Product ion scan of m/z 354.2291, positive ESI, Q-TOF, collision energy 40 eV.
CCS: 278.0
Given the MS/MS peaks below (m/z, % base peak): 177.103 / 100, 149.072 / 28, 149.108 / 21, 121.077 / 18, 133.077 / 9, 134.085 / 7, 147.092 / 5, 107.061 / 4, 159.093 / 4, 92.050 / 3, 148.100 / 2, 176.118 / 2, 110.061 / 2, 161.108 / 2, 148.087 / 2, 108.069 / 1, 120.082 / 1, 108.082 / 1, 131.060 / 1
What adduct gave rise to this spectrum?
[M+H]+
Molecular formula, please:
C20H27N5O
Suggested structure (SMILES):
c1cnc(N2CCOCC2)c(CNC2CCN(c3ccncc3)CC2)c1
